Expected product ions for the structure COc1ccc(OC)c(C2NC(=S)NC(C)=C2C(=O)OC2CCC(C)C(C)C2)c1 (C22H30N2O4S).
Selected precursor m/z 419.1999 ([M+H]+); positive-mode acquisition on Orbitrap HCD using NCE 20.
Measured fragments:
INTENSE:
233.0812 [C13H13O4+]
MODERATE:
171.0225 [C6H7N2O2S+], 208.0430 [C10H10NO2S+], 250.1076 [C13H16NO4+], 291.0803, 309.0908, 419.2008 [C22H31N2O4S+]
FAINT:
69.0698 [C5H9+], 111.1169 [C8H15+], 166.0864 [C9H12NO2+], 232.0972 [C13H14NO3+], 281.1323, 292.0645 [C14H14NO4S+], 360.2176 [C21H30NO4+]
